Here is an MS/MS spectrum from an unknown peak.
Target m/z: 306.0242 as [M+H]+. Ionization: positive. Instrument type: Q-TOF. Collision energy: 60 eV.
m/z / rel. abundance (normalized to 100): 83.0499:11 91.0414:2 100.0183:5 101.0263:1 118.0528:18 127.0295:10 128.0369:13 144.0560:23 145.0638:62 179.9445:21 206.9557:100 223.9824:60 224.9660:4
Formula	C13H12BrN3O
Smiles	CC1CC1C(=O)Nc1ccc2cc(Br)cnc2n1
Name	(1S,2S)-N-(6-bromo-1,8-naphthyridin-2-yl)-2-methylcyclopropane-1-carboxamide
